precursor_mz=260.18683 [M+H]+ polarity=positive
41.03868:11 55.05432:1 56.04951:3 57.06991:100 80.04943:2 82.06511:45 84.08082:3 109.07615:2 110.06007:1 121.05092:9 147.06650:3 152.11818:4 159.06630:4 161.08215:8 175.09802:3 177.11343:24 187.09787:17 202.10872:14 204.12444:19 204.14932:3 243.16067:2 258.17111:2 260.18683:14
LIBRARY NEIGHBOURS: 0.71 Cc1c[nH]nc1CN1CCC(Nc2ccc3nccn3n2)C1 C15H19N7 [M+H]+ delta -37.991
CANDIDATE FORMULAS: C14H21N5 (-0.5 ppm), C13H25NO4 (+4.6 ppm), C11H22FN5O (-5.0 ppm)
FORMULA: C14H21N5
SMILES: CC(C)(C)c1ccc2nnc(C3CCNCC3)n2n1
INSTRUMENT: Orbitrap ID-X
COLLISION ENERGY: NCE 60
